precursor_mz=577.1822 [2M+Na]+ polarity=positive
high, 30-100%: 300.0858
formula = C15H11N5O
instrument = Bruker timsTOF Pro 2
collision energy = stepped 20/40/60 eV
ccs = 285.7
